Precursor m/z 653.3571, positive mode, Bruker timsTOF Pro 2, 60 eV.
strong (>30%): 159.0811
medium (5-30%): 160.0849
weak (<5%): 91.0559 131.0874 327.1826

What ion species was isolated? [2M+H]+. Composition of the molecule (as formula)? C18H22N4O2. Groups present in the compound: amide; benzene ring; piperidine. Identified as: 5-[1-(5,6,7,8-tetrahydronaphthalene-2-carbonyl)piperidin-2-yl]-2,3-dihydro-1H-1,2,4-triazol-3-one. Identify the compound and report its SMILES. c12cc(C(=O)N3CCCCC3c3nc(=O)[nH][nH]3)ccc1CCCC2.
